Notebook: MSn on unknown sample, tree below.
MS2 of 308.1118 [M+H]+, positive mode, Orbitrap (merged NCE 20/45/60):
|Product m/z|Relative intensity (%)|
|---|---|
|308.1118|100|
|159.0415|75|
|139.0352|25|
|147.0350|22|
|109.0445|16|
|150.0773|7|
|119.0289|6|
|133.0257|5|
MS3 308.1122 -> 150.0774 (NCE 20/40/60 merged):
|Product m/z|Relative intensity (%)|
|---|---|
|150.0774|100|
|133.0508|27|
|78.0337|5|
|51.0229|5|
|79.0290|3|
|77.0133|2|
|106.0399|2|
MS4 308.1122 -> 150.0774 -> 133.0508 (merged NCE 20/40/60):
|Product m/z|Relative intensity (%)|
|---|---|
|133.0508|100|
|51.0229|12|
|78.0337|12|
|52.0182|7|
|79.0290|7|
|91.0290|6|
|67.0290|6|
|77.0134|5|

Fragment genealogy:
C14H13F3N5+ -(C8H5F3)-> C6H8N5+ -(H3N)-> C6H5N4+
FORMULA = C14H12F3N5
SMILES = Cn1ncc2c(NCCc3ccc(F)c(F)c3F)ncnc21
NAME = 1-methyl-N-[2-(2,3,4-trifluorophenyl)ethyl]-1H-pyrazolo[3,4-d]pyrimidin-4-amine
